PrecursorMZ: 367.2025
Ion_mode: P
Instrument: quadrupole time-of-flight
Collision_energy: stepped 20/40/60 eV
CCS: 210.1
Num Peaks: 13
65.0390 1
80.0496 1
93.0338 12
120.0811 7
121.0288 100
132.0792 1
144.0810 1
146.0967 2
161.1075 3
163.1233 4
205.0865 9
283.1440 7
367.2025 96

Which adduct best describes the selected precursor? [M+H]+
What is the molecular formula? C22H26N2O3
Report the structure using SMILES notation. O=C(c1ccc(OC2CCOCC2)cc1)N1CCC(c2ccncc2)CC1
Compound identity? 4-{1-[4-(oxan-4-yloxy)benzoyl]piperidin-4-yl}pyridine
